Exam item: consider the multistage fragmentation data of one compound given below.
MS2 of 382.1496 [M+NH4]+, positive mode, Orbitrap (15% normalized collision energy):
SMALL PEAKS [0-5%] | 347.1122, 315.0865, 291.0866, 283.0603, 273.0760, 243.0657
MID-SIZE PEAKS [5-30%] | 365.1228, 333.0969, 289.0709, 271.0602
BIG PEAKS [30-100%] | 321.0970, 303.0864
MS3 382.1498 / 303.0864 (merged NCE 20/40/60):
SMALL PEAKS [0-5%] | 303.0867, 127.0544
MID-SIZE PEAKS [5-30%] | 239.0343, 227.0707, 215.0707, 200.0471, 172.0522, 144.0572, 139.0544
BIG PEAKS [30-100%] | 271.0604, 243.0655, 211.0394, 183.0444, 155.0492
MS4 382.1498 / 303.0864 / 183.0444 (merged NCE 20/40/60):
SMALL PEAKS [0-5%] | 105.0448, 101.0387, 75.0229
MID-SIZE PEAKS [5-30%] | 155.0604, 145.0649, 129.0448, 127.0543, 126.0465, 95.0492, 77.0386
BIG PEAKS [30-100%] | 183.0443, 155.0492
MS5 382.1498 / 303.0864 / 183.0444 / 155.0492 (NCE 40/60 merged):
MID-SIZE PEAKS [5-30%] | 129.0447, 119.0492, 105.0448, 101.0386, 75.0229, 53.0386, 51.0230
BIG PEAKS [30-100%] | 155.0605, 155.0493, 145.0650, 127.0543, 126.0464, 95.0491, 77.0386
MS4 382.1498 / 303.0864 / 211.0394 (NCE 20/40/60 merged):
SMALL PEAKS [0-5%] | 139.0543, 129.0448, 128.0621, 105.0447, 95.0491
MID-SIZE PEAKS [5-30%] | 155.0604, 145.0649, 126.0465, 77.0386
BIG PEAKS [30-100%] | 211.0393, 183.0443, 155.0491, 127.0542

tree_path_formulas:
C18H24NO8+, minus C2H9NO2 gives C16H15O6+, minus C4H8O4 gives C12H7O2+, minus CO gives C11H7O+
C18H24NO8+, minus C2H9NO2 gives C16H15O6+, minus C3H8O3 gives C13H7O3+
1. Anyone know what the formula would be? C18H20O8
2. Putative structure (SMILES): COC(=O)CC1CC2(C(=O)c3c(O)cccc3C2(O)C(=O)OC)C(C)O1
